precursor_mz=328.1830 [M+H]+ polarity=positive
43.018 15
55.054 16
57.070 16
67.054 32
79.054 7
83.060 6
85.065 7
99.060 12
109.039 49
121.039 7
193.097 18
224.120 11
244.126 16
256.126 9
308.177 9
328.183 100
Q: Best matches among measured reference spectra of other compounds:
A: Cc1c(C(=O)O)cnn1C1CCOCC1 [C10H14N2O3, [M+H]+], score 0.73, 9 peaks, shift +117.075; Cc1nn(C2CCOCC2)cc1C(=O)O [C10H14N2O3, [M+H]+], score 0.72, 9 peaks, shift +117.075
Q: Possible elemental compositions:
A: C16H23F2N3O2 (-0.3 ppm), C10H25N5O7 (+1.0 ppm), C11H29N5O2S2 (-1.7 ppm), C17H27FNO2P (-1.9 ppm), C13H24F3N3O3 (-3.8 ppm); 15 CHNOPSFCl formulas within 5 ppm
Q: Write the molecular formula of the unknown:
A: C16H23F2N3O2
Q: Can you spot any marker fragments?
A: 57.070 = butyl cation
Q: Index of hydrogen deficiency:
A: 6
Q: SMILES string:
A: C1CC(n2ncc(C(=O)NC3CCC(F)(F)CC3)c2C)CCO1
Q: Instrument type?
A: Orbitrap ID-X
Q: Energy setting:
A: stepped or merged NCE 20/45/60
